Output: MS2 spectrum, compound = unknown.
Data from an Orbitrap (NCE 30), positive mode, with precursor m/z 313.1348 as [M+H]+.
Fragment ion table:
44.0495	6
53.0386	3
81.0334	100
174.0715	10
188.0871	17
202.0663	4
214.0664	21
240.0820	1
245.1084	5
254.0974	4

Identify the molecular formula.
C18H17FN2O2
What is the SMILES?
CN(Cc1ccco1)C(=O)Cc1cccn1-c1ccc(F)cc1
Proper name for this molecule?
2-[1-(4-FLUOROPHENYL)-1H-PYRROL-2-YL]-N-[(FURAN-2-YL)METHYL]-N-METHYLACETAMIDE
